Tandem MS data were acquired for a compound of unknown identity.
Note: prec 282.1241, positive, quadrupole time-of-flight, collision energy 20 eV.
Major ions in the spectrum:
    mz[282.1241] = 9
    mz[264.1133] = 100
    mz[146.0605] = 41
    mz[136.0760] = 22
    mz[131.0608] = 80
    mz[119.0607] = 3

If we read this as [M+H]+, the neutral should be 282.1241 - 1.0073 = 281.1168 Da.
Got 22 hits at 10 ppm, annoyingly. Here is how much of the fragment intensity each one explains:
C7H17FN7O2P +1.0 ppm, 99%
C16H15N3O2 +1.4 ppm, 100%
C13H16FN3O3 -2.7 ppm, 59%
Consensus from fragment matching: C16H15N3O2 (+1.4 ppm error, RDBE 11).
Annotated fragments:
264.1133 C16H14N3O+, loss of water (H2O)
146.0605 C9H8NO+, loss of C7H8N2O
136.0760 C8H10NO+, loss of C8H6N2O
131.0608 C8H7N2+, loss of C8H9NO2
Fragment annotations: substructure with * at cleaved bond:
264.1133 *c1c(C)cccc1NC(=O)Cn1ncc2ccccc21
146.0605 *CC(=O)Nc1cccc(C)c1*
136.0760 *C(=O)Nc1cccc(C)c1*
131.0608 *Cn1ncc2ccccc21
Assigned: N-(2-hydroxy-3-methylphenyl)-2-(1H-indazol-1-yl)acetamide / C16H15N3O2 / Cc1cccc(NC(=O)Cn2ncc3ccccc32)c1O
